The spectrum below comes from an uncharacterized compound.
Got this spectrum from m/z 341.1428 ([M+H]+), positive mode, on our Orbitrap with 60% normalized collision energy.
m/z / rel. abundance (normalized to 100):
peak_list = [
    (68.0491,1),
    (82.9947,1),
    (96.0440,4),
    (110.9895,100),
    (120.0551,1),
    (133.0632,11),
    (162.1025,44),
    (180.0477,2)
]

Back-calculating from [M+H]+, 341.1428 - 1.0073 yields a neutral mass of 340.1355 Da.
There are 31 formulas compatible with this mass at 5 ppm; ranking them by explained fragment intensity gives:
C18H20N4OS -0.8 ppm, 100%
C15H21FN4O2S -4.1 ppm, 100%
C17H24O5S +3.2 ppm, 62%
C10H16N10O4 -0.2 ppm, 38%
C15H18F2N4O3 +2.4 ppm, 37%
Equal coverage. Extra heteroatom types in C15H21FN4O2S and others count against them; C18H20N4OS stands (-0.8 ppm, RDBE 11).
Candidate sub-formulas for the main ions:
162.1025 C9H12N3+, loss of C9H9NOS
133.0632 C7H7N3+, loss of C11H14NOS
110.9895 C5H3OS+, loss of C13H18N4
96.0440 C5H6NO+, loss of C13H15N3S
Q: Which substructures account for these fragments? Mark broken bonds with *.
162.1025 *n1c(CCC)nc2cccnc21
133.0632 *Cc1nc2cccnc2n1*
110.9895 *C(=O)c1ccsc1
96.0440 *C(=O)N1CCC(*)C1
Answer: 3-{2-PROPYL-3H-IMIDAZO[4,5-B]PYRIDIN-3-YL}-1-(THIOPHENE-3-CARBONYL)PYRROLIDINE; C18H20N4OS; CCCc1nc2cccnc2n1C1CCN(C(=O)c2ccsc2)C1
